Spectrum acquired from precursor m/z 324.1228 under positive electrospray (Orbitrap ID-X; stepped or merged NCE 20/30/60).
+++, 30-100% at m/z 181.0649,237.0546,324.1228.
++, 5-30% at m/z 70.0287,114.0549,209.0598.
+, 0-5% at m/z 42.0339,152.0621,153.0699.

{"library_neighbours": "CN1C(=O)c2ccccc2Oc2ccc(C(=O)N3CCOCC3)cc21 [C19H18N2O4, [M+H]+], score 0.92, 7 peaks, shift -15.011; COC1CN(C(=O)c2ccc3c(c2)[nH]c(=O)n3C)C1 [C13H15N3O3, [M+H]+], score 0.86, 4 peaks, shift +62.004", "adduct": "[M+H]+", "neutral_mass": "323.1158", "formula": "C19H17NO4", "fragments": "237.0546 C15H9O3+; 209.0598 C14H9O2+; 181.0649 C13H9O+; 114.0549 C5H8NO2+; 70.0287 C3H4NO+", "smiles": "O=C(c1c(-c2ccccc2)oc2ccc(O)cc12)N1CCOCC1"}
